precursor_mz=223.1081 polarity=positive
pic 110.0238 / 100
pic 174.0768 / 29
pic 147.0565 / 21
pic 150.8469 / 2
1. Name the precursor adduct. [M+H-CH3OH]+
2. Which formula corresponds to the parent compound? C12H18N2O4
3. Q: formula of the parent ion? C11H15N2O3+
4. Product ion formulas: 147.0565 C8H7N2O+; 110.0238 C5H4NO2+
5. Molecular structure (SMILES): COCC1CC(OC)CN1C(=O)c1cc(C)on1
6. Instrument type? Bruker timsTOF Pro 2
7. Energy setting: 40 eV
